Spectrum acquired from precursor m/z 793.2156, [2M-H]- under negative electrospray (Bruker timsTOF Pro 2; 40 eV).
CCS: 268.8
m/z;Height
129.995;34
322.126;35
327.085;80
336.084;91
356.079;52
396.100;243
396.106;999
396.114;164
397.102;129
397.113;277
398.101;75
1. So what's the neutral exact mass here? 397.1130
2. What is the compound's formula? C17H23N3O4S2
3. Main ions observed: 396.106 C17H22N3O4S2-
4. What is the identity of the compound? N-{4-[(4-methylpiperidin-1-yl)sulfonyl]phenyl}-2-(4-oxo-1,3-thiazolidin-3-yl)acetamide
5. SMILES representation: CC1CCN(S(=O)(=O)c2ccc(NC(=O)CN3CSCC3=O)cc2)CC1
